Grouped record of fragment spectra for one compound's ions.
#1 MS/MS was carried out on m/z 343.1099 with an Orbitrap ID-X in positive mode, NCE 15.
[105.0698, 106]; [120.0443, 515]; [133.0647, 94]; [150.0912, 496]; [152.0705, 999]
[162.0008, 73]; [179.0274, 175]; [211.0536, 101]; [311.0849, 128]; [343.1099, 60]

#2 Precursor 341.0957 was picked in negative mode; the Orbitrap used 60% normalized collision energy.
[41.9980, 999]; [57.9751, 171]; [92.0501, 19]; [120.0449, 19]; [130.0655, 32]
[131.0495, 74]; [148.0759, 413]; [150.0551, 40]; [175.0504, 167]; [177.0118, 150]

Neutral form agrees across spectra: 342.1026 from 343.1099 as [M+H]+; 342.1030 from 341.0957 as [M-H]-.
1. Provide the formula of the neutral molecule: C18H18N2O3S
2. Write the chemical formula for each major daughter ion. from the [M+H]+ precursor, 311.0849 C17H15N2O2S+, 179.0274 C8H7N2OS+, 152.0705 C8H10NO2+, 150.0912 C9H12NO+, 120.0443 C7H6NO+
3. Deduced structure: COC(=O)c1ccccc1NC(=S)NC(=O)CCc1ccccc1
